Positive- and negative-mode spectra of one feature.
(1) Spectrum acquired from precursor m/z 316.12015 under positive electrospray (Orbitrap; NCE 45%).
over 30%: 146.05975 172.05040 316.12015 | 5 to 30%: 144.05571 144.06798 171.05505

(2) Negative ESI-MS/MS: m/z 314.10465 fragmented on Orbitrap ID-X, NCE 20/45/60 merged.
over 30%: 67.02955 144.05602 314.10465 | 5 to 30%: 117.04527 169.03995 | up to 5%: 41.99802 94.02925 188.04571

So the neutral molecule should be 315.1129 from 316.12015 as [M+H]+, 315.1119 from 314.10465 as [M-H]-.
FORMULA: C18H13N5O
FRAGMENTS: from the [M-H]- precursor, 169.03995 C10H5N2O-, 144.05602 C8H6N3-, 67.02955 C3H3N2-
SMILES: O=C(Nc1cccc2ncccc12)c1ccc(-n2cccn2)nc1
